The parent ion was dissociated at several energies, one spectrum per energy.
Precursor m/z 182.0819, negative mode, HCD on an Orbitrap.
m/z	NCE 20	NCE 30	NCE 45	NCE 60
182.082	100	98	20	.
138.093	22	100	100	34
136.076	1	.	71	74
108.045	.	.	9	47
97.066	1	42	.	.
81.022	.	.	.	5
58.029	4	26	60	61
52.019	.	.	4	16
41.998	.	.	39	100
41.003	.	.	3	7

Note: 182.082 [C9H12NO3-] is the top peak at low CE, replaced by 41.998 [CNO-] once the energy is high.
1. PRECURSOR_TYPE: [M-H]-
2. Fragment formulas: 138.093 C8H12NO-, 136.076 C8H10NO-, 108.045 C6H6NO-, 97.066 C6H9O-, 58.029 C2H4NO-, 52.019 C3H2N-, 41.998 CNO-
3. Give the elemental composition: C9H13NO3
4. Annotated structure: O=C1CC2CCC(C(=O)O)CC2N1
